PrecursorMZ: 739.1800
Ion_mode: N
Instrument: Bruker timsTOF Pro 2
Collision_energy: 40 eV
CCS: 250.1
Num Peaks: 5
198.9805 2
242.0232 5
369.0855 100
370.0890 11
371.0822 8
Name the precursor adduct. [2M-H]-
Calculate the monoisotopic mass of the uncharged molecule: 370.0932
Which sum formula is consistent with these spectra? C16H19ClN2O6
Peak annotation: 369.0855 C16H18ClN2O6-; 242.0232 C10H9ClNO4-
Write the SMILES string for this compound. C(=O)(c1cc(Cl)c2c(c1)OCO2)N1CCOC(CN(C)CC(=O)O)C1
